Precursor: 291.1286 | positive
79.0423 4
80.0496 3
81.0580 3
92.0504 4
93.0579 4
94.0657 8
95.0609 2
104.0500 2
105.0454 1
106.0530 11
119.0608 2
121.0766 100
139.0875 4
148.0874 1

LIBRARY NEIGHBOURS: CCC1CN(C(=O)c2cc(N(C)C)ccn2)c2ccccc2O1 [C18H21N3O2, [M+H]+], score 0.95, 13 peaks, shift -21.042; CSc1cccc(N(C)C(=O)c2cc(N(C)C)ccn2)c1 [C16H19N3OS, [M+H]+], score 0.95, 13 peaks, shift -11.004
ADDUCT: [M+H]+
NEUTRAL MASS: 290.1201
FORMULA: C14H18N4OS
GROUPS: amide; pyridine; thiazole
SMILES: CCN(C(=O)c1cc(N(C)C)ccn1)c1nc(C)cs1
INSTRUMENT: Bruker timsTOF Pro 2
COLLISION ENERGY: 40 eV
